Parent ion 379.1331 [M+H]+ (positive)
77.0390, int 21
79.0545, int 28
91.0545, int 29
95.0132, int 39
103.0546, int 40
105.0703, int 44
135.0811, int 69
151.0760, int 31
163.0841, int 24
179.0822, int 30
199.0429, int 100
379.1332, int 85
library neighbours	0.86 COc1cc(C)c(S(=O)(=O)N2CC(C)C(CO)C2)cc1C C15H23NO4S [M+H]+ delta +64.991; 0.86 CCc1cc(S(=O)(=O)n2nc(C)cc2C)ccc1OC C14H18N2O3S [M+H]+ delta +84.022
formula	C18H22N2O5S
fragments	199.0429 C9H11O3S+; 135.0811 C9H11O+; 105.0703 C8H9+
name	1-(3-ethyl-4-methoxybenzenesulfonyl)-4-(furan-2-carbonyl)piperazine
smiles	CCc1cc(S(=O)(=O)N2CCN(C(=O)c3ccco3)CC2)ccc1OC
instrument	Bruker timsTOF Pro 2
collision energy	20/40/60 eV combined
ccs	190.0
